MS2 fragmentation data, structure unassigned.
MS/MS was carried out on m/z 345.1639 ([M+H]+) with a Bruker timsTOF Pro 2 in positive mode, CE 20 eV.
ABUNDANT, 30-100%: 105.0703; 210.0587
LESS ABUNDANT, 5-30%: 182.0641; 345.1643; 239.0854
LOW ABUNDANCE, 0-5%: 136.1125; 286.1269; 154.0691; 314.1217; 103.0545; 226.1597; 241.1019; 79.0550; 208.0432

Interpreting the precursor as [M+H]+ gives M = 345.1639 - 1.0073, i.e. 344.1566 Da.
64 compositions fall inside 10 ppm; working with C19H24N2O2S (+2.3 ppm; RDBE 9).
Fragments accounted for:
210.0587 C10H12NO2S+, loss of C9H13N
182.0641 C9H12NOS+, loss of C10H13NO
136.1125 C9H14N+, loss of C10H11NO2S
105.0703 C8H9+, loss of C11H16N2O2S
Possible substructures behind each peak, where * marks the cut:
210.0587 *C(=O)Cn1c2c(sc1=O)CC(C)CC2
182.0641 *Cn1c2c(sc1=O)CC(C)CC2
136.1125 *N(C)Cc1ccccc1C
105.0703 *Cc1ccccc1C
Confirmed: c1cccc(C)c1CN(C)C(=O)Cn1c2c(sc1=O)CC(C)CC2 (C19H24N2O2S).
